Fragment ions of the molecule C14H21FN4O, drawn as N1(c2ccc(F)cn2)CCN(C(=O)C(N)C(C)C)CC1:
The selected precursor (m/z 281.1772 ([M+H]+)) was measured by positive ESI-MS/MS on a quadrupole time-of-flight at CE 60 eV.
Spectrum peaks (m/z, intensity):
- Strong [30-100%]: 96.025 [C5H3FN+], 139.067 [C7H8FN2+]
- Medium [5-30%]: 72.081 [C4H10N+], 112.056, 113.051 [C5H6FN2+], 122.041 [C7H5FN+], 137.052 [C7H6FN2+]
- Weak [0-5%]: 76.019 [C5H2N+], 92.050 [C6H6N+], 98.041 [C5H5FN+], 119.062, 125.051 [C6H6FN2+], 165.083 [C9H10FN2+]
CCS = 166.8
